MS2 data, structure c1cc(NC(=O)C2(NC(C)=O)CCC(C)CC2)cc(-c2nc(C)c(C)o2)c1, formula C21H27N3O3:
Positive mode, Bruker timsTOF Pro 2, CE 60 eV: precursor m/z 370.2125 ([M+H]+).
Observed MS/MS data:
67.055	3
92.050	5
95.086	33
112.113	100
119.061	6
120.045	7
145.077	3
146.084	5
189.102	16
CCS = 201.0
